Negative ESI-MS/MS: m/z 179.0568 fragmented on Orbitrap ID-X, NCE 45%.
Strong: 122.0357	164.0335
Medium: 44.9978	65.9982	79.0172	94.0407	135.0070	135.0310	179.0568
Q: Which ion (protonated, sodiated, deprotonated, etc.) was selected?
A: [M-H]-
Q: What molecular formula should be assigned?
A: C7H8N4O2
Q: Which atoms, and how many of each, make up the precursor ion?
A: C7H7N4O2-
Q: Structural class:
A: Purines and purine derivatives
Q: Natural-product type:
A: Alkaloids / Pseudoalkaloids
Q: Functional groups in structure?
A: imidazole; pyrimidine
Q: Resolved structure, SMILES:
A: Cn1c(=O)c2[nH]cnc2n(C)c1=O
Q: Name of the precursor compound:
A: theophylline
Q: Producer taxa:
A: Paullinia cupana, Ilex paraguariensis, Theobroma cacao and others
